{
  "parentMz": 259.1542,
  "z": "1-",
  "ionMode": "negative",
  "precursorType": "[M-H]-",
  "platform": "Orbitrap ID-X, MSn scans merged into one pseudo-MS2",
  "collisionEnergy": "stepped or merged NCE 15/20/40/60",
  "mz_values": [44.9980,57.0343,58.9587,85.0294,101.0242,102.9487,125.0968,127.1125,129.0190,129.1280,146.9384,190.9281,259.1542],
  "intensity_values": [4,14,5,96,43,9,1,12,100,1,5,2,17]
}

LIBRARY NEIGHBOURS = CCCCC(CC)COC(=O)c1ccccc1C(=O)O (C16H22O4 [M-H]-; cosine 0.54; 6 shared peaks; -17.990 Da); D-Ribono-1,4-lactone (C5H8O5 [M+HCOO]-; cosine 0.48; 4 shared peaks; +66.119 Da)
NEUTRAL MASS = 260.1624
FORMULA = C13H24O5
FRAGMENTS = 129.0190 C5H5O4-; 127.1125 C8H15O-; 101.0242 C4H5O3-; 85.0294 C4H5O2-; 57.0343 C3H5O-
GROUPS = carboxylic acid; ester; alcohol; long alkyl chain
SMILES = CCCCCCCCOC(=O)C(O)CCC(=O)O
